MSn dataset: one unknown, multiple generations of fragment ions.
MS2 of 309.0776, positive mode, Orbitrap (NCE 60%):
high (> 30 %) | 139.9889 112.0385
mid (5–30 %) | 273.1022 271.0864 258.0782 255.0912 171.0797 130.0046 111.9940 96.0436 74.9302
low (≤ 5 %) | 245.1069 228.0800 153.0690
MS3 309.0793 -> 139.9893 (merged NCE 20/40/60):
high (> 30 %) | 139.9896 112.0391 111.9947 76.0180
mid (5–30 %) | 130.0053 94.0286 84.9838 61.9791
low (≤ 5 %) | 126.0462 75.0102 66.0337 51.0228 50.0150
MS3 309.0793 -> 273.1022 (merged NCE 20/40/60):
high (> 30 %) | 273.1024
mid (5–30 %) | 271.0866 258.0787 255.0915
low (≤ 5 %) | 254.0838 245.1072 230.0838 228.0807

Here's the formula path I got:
C18H14ClN2O+ -(C12H11N)-> C6H3ClNO+
C18H14ClN2O+ -(ClH)-> C18H13N2O+
Give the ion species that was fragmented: [M+H]+
Deduce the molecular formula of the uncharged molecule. C18H13ClN2O
Report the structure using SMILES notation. O=C(Nc1ccc2c3c(cccc13)CC2)c1cccnc1Cl
